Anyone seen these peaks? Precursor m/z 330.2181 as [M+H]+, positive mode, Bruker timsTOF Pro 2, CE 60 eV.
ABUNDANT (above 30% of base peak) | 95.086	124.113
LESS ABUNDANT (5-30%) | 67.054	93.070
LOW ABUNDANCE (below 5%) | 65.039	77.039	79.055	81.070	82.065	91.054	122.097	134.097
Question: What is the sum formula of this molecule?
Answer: C19H27N3O2
Question: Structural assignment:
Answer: CCc1ccccc1NC(=O)CNC(=O)CN1CCC2CCCC21
Question: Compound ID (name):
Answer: N-{[(2-ethylphenyl)carbamoyl]methyl}-2-{octahydrocyclopenta[b]pyrrol-1-yl}acetamide
